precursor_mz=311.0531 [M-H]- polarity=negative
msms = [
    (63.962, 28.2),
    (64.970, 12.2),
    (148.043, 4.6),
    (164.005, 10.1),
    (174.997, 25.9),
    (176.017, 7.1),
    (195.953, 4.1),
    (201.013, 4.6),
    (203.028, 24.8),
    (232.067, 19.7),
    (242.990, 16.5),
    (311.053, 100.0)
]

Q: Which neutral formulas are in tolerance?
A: C13H16N2O3S2 (+0.5 ppm), C18H10F2O3 (+1.8 ppm), C10H17O9P (-2.1 ppm), C8H8F4N6O3 (+3.1 ppm), C8H16F4N2O2S2 (+4.6 ppm); 37 CHNOPSFCl formulas within 5 ppm
Q: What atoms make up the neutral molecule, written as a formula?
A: C13H16N2O3S2
Q: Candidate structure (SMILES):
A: Cn1c(=O)sc2cc(S(=O)(=O)NC3CCCC3)ccc21
Q: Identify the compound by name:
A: N-cyclopentyl-3-methyl-2-oxo-2,3-dihydro-1,3-benzothiazole-6-sulfonamide
Q: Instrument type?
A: Orbitrap ID-X, MSn scans merged into one pseudo-MS2
Q: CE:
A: NCE 20/40/45/60 merged
